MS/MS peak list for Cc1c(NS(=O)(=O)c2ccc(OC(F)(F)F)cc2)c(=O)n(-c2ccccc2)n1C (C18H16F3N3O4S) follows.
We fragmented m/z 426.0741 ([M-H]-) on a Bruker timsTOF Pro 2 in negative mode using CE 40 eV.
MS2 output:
(84.9903 20) [CF3O-] (161.0220 46) [C7H4F3O-] (177.0167 3) (224.9838 100) [C7H4F3O3S-].
